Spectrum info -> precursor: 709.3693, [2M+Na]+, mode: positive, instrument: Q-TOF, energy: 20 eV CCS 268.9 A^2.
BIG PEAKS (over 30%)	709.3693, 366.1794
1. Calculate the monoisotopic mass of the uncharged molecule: 343.1896
2. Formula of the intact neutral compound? C19H25N3O3
3. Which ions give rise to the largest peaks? 366.1794 C19H25N3NaO3+
